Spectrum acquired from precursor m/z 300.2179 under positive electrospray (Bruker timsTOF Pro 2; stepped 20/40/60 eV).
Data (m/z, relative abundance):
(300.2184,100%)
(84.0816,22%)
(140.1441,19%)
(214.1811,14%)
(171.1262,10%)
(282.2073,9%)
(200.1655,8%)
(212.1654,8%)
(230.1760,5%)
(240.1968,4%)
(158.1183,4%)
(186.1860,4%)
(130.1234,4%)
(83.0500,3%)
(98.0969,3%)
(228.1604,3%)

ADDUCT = [M+H]+
FORMULA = C16H29NO4
GROUPS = ester, methoxy, tertiary amine, morpholine
SMILES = CCCCC(C(=O)OC)N1CC(C)(C)OC2(CCOC2)C1
NAME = methyl 2-{7,7-dimethyl-2,6-dioxa-9-azaspiro[4.5]decan-9-yl}hexanoate
